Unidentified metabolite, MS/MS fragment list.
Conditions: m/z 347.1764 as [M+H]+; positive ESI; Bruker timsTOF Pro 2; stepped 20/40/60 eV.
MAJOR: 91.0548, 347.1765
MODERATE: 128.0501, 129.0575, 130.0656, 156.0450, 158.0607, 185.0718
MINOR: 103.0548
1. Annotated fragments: 156.0450 C10H6NO+, 128.0501 C9H6N+, 91.0548 C7H7+
2. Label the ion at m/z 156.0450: C10H6NO+
3. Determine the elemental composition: C22H22N2O2
4. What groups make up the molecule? amide; benzene ring; pyridine; pyrrolidine
5. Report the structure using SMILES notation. O=C(c1cncc2ccccc12)N1CCC(COCc2ccccc2)C1
